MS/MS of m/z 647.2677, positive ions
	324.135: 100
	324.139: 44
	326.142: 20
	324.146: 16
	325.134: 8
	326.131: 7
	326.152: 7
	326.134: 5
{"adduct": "[2M+H]+", "formula": "C15H21N3O3S", "precursor_ion": "C30H43N6O6S2+", "instrument": "Bruker timsTOF Pro 2", "collision_energy": "20 eV", "ccs": "252.3"}
